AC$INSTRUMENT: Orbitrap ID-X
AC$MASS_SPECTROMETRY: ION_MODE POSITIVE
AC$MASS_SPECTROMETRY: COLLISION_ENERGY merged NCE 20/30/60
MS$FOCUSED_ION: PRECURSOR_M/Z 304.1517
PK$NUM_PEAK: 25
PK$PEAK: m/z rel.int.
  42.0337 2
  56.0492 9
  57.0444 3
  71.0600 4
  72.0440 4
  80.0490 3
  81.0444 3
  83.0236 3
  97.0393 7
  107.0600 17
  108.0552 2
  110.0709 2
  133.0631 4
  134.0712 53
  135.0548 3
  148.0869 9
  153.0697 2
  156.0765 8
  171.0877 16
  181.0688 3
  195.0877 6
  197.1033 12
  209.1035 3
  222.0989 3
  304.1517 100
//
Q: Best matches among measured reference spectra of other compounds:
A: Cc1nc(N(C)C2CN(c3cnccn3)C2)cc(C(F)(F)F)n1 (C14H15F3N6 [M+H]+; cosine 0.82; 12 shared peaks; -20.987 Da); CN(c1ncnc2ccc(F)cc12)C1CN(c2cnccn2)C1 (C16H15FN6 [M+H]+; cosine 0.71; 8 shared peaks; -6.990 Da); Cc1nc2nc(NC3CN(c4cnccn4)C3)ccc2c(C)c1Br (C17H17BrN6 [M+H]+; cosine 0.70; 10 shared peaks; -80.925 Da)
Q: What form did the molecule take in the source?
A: [M+H]+
Q: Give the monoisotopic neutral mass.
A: 303.1444
Q: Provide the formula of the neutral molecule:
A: C13H17N7O2
Q: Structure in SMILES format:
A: COc1nc(OC)nc(N(C)C2CN(c3cnccn3)C2)n1
